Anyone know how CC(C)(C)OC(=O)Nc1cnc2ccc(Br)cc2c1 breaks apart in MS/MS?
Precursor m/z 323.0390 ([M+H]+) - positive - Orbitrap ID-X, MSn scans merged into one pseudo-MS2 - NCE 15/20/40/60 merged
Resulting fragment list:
115.042; 6
117.057; 12
142.052; 12 "C9H6N2+"
143.060; 6 "C9H7N2+"
144.068; 68 "C9H8N2+"
170.047; 19 "C10H6N2O+"
222.987; 79 "C9H8BrN2+"
248.966; 38 "C10H6BrN2O+"
266.976; 100 "C10H8BrN2O2+"
323.039; 5 "C14H16BrN2O2+"
